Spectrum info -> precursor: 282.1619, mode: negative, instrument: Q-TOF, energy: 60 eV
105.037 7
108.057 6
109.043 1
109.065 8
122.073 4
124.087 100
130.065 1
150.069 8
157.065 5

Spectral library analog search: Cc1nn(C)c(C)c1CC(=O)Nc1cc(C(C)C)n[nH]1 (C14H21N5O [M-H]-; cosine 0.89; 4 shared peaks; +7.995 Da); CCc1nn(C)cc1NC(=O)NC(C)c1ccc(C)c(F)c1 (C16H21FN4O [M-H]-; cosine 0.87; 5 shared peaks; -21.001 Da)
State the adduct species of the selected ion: [M-H]-
Formula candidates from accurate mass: C17H21N3O (+2.5 ppm), C7H22FN9S (-3.9 ppm), C11H23F2N3O3 (-5.6 ppm), C13H27ClFNO2 (-8.0 ppm); 14 CHNOPSFCl formulas within 10 ppm
Molecular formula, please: C17H21N3O
Enter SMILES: CCc1n[nH]c(NC(=O)C2CCc3ccccc3C2)c1C
